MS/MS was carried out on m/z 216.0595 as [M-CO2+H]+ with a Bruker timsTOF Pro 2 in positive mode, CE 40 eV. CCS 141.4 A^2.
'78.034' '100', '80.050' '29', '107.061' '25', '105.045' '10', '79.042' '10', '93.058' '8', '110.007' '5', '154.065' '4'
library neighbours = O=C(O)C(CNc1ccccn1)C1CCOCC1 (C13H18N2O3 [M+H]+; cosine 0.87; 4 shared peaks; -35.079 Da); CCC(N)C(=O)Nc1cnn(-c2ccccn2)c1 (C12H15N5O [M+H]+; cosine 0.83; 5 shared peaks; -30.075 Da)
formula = C12H9N3O2S
smiles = c1(-c2nn(Cc3ccccn3)c(=O)o2)cccs1
